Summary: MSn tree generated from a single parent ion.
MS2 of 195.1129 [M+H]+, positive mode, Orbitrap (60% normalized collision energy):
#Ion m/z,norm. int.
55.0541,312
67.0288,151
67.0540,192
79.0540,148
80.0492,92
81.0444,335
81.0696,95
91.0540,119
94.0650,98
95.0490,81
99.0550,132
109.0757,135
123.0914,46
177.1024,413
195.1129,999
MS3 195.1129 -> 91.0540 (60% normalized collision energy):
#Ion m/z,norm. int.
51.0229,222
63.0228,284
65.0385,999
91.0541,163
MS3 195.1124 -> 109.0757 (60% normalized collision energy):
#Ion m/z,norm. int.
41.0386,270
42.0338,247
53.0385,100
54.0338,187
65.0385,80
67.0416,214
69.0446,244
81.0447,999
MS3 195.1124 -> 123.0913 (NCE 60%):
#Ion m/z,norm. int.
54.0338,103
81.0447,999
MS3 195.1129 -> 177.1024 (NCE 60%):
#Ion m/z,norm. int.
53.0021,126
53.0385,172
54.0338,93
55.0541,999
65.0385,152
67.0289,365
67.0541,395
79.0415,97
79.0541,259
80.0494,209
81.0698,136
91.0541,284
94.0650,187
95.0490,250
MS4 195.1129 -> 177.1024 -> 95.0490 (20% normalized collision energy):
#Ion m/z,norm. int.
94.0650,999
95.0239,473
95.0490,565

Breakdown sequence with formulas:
C10H15N2O2+ -(C4H6O2)-> C6H9N2+
C10H15N2O2+ -(C3H4O2)-> C7H11N2+
C10H15N2O2+ -(H2O)-> C10H13N2O+
- Which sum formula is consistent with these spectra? C10H14N2O2
- Can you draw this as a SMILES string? O=C(O)c1cc(C2CCCCC2)[nH]n1
